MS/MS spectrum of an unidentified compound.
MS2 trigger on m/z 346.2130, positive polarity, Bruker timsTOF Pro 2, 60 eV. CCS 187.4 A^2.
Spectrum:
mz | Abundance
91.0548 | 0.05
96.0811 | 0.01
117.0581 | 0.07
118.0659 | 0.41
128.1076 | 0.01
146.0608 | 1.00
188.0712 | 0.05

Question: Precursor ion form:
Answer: [M+H]+
Question: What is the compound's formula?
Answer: C19H27N3O3
Question: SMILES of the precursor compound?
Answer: COC1CC(CN(C)C(=O)c2ccc3c(c2)CCN3C(C)=O)N(C)C1
